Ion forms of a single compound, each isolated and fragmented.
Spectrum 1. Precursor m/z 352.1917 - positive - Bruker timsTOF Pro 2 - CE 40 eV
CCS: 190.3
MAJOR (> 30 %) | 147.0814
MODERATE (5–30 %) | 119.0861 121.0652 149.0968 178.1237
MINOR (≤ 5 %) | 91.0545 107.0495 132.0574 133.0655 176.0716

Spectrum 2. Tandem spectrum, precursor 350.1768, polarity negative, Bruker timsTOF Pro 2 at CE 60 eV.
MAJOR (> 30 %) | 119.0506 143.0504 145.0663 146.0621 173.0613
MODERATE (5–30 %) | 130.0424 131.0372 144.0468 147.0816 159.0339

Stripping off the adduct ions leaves 351.1844 from 352.1917 as [M+H]+, 351.1841 from 350.1768 as [M-H]-.
FORMULA: C22H25NO3
FRAGMENTS: from the [M-H]- precursor, 173.0613 C11H9O2-, 146.0621 C9H8NO-, 145.0663 C10H9O-, 143.0504 C10H7O-, 119.0506 C8H7O-
NAME: 5-(7-ethoxy-1,2,3,4-tetrahydroisoquinoline-2-carbonyl)-5,6,7,8-tetrahydronaphthalen-1-ol
SMILES: C(=O)(C1CCCc2c(O)cccc21)N1CCc2ccc(OCC)cc2C1
